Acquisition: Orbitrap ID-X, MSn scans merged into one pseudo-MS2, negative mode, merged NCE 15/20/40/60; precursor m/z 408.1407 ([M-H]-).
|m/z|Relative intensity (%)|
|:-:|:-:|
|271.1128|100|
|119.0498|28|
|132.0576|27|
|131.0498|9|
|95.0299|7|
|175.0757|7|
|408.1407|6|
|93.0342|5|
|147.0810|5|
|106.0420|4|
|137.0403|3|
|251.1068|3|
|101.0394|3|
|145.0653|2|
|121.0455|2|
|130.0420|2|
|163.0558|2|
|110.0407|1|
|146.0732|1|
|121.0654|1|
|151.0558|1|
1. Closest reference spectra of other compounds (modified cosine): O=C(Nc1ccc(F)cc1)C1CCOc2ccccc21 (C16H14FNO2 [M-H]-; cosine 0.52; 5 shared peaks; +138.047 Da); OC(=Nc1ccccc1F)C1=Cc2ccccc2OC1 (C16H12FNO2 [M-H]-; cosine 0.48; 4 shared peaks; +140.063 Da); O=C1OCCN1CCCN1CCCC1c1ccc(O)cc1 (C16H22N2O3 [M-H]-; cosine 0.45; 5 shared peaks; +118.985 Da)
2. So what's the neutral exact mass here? 409.1489
3. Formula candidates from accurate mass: C20H20FN7S (-1.3 ppm), C24H21F2NO3 (-2.4 ppm), C14H22ClF6N5 (+2.9 ppm); 73 CHNOPSFCl formulas within 5 ppm
4. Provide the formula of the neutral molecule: C24H21F2NO3
5. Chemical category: Beta lactams
6. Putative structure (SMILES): O=C1C(CCC(O)c2ccc(F)cc2)C(c2ccc(O)cc2)N1c1ccc(F)cc1
7. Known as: Ezetimibe
